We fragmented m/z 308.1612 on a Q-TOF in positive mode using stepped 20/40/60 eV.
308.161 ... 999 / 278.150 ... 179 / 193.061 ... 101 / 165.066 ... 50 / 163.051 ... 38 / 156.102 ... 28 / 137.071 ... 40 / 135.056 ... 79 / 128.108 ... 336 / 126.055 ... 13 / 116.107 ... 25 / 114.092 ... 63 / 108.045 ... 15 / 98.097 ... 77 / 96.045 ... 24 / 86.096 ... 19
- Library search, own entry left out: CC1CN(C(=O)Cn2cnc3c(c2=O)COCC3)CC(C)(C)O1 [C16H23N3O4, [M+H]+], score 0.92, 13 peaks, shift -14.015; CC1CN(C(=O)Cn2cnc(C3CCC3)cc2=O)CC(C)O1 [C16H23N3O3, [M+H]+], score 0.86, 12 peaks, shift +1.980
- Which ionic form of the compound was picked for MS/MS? [M+H]+
- Which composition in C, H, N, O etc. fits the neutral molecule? C15H21N3O4
- Precursor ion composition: C15H22N3O4+
- What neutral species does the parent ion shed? CH2O (formaldehyde) to 278.150
- Best-matching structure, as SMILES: CC1(C)CN(C(=O)Cn2cnc3c(c2=O)COCC3)CCO1
